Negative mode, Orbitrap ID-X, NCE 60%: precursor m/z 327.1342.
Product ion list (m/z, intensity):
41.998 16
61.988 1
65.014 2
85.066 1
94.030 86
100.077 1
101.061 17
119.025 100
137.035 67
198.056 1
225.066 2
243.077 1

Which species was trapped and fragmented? [M-H]-
Which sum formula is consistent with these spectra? C18H20N2O4
Substructure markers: 41.998 = cyanate
Name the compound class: Organoheterocyclic compounds > Pyridines and derivatives > Pyridinecarboxylic acids and derivatives
Contained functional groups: amide, alcohol, benzene ring, pyridine
Structure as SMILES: CC(C)CC(=O)n1cc(C(N)=O)c(=O)cc1C(O)c1ccccc1
